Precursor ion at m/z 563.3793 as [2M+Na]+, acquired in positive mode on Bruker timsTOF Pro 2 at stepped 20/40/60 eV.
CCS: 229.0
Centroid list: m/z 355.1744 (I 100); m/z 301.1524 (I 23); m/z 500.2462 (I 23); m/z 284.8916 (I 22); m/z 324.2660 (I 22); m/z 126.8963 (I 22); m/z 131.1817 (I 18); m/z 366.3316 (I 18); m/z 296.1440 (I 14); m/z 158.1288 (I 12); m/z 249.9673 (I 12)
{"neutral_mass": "270.1943", "formula": "C14H26N2O3"}
